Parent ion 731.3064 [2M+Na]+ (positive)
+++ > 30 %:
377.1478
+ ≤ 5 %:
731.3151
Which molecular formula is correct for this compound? C20H22N2O4. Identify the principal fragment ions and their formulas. 377.1478 C20H22N2NaO4+. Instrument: Bruker timsTOF Pro 2. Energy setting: 20 eV. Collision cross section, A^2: 257.6.
